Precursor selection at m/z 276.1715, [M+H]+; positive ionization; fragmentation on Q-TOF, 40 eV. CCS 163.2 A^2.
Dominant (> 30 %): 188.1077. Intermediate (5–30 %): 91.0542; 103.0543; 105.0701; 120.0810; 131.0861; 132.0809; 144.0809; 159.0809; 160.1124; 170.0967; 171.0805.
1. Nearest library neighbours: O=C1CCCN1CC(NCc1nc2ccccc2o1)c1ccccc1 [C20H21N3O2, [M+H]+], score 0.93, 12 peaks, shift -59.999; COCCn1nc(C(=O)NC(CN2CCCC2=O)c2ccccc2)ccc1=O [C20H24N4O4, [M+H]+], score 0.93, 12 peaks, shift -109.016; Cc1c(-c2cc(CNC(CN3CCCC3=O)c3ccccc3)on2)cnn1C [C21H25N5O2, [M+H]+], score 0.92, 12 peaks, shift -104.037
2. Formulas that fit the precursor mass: C15H21N3O2 (+3.1 ppm), C14H26ClNO2 (-3.6 ppm), C10H21F4N3O (+7.8 ppm), C12H25N3O2S (-9.2 ppm); 9 CHNOPSFCl formulas within 10 ppm
3. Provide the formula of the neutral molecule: C15H21N3O2
4. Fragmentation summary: 188.1077 C12H14NO+, 170.0967 C12H12N+, 120.0810 C8H10N+
5. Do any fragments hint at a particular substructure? 91.0542 = benzyl/tropylium
6. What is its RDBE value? 7
7. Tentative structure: CN(C)C(=O)NC(CN1CCCC1=O)c1ccccc1
